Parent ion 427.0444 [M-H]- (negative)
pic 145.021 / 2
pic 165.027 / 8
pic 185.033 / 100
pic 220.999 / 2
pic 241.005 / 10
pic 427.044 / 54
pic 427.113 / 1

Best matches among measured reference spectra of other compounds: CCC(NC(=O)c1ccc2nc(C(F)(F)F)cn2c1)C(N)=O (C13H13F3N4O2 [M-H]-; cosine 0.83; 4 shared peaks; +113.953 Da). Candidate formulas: C11H16F4N2O9S (+1.0 ppm), C16H4F4N10O (+2.6 ppm), C18H10F6N4S (-3.2 ppm), C15H20ClF2N2O4PS (-5.0 ppm); 165 CHNOPSFCl formulas within 5 ppm. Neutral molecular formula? C18H10F6N4S. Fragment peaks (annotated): 241.005 C10H4F3N2S-; 185.033 C8H4F3N2-; 165.027 C8H3F2N2-. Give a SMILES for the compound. FC(F)(F)c1ccc(Nc2nc(-c3c(C(F)(F)F)nc4ccccn34)cs2)cc1. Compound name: Antitumor Compound 1. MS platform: Orbitrap ID-X. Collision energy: NCE 20/45/60 merged.
